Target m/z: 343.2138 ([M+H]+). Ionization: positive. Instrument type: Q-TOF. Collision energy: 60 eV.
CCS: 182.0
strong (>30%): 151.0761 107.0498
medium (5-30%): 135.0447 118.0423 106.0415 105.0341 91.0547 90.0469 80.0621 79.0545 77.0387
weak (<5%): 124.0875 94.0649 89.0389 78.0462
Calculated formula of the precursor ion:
C19H27N4O2+
Interpreted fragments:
151.0761 C9H11O2+; 135.0447 C8H7O2+; 107.0498 C7H7O+
The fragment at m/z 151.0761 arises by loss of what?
C10H16N4
Which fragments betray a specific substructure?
107.0498 = hydroxybenzyl; 91.0547 = benzyl/tropylium; 77.0387 = phenyl
Neutral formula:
C19H26N4O2
Groups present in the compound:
methoxy; tertiary amine; aniline nitrogen; benzene ring; pyrrolidine
Connectivity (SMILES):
COc1ccc(CN2CCCC2c2ccc(N(C)C)nn2)cc1OC
Identify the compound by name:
6-{1-[(3,4-dimethoxyphenyl)methyl]pyrrolidin-2-yl}-N,N-dimethylpyridazin-3-amine
